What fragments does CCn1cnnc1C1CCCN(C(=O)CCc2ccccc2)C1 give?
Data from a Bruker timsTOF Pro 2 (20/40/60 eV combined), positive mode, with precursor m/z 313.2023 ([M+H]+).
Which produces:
{"m_z": [91.0543, 105.0701, 112.0872, 124.0872, 152.1188, 164.1189, 181.1456, 313.2029], "intensity": [9, 19, 6, 40, 63, 7, 57, 100], "ion": ["C7H7+", "C8H9+", "C5H10N3+", "C6H10N3+", "C8H14N3+", "C9H14N3+", "C9H17N4+", "C18H25N4O+"]}
